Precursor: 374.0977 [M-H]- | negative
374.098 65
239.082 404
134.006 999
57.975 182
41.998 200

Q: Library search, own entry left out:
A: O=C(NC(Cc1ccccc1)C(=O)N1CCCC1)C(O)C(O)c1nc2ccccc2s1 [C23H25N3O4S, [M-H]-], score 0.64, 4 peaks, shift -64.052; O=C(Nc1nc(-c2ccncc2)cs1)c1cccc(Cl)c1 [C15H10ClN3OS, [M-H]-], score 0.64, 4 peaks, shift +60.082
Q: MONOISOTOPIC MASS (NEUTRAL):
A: 375.1041
Q: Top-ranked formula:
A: C21H17N3O2S
Q: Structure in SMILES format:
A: O=C(NCCNC(=O)c1cccc2ccccc12)c1nc2ccccc2s1
Q: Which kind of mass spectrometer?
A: Orbitrap ID-X
Q: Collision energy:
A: merged NCE 15/20/60
